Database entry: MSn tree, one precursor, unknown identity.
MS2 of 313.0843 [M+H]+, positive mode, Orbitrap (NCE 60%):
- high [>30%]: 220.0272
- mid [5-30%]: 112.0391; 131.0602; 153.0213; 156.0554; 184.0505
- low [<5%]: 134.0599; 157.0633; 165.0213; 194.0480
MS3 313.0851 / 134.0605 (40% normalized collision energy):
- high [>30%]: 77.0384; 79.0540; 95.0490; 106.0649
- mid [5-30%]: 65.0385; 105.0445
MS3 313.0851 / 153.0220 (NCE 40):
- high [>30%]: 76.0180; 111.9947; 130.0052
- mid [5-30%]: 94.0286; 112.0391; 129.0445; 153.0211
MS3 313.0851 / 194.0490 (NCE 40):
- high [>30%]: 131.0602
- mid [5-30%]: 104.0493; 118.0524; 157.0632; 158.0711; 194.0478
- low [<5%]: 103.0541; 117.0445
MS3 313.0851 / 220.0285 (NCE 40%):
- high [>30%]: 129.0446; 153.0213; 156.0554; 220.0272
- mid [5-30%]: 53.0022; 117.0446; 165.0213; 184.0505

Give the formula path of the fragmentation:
C16H14ClN4O+, minus C7H5NO gives C9H9ClN3+
C16H14ClN4O+, minus C6H7N gives C10H7ClN3O+
1. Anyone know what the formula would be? C16H13ClN4O
2. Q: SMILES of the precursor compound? Cc1c(C(=O)Nc2ccccc2)cnn1-c1cccnc1Cl
